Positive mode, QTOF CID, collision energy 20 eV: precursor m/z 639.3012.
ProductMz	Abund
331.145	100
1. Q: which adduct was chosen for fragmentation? [2M+Na]+
2. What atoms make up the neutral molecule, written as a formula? C16H24N2O2S
3. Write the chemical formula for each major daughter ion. 331.145 C16H24N2NaO2S+
4. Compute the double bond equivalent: 6
